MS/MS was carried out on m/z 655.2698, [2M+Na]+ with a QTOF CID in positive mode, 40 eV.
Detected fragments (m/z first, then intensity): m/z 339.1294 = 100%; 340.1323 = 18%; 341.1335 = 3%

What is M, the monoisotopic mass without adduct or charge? 316.1399
Elemental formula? C15H19F3N2O2
